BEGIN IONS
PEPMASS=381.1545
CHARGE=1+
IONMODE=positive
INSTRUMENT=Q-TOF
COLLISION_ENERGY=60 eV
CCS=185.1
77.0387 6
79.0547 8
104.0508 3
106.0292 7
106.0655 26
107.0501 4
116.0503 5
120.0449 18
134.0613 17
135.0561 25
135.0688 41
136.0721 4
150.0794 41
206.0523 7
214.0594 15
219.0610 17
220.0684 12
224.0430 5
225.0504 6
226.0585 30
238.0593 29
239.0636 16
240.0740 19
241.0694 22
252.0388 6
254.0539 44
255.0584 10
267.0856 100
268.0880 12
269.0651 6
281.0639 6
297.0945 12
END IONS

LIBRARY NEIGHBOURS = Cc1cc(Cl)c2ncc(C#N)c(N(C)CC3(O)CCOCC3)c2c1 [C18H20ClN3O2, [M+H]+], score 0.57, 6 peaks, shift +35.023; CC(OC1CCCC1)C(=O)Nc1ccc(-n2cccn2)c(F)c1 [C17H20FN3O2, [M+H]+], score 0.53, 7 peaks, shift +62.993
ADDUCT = [M+H]+
FORMULA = C18H19F3N4O2
PRECURSOR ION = C18H20F3N4O2+
FRAGMENTS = 267.0856 C12H10F3N4+; 254.0539 C11H7F3N3O+; 241.0694 C10H8F3N4+; 240.0740 C11H9F3N3+; 238.0593 C11H7F3N3+; 226.0585 C10H7F3N3+; 120.0449 C7H6NO+; 106.0655 C7H8N+
RDBE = 10
GROUPS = amide, aniline nitrogen, benzene ring, pyrimidine, trifluoromethyl
SMILES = CC(C)(C)C(=O)N1CCOc2ccc(Nc3nccc(C(F)(F)F)n3)cc21
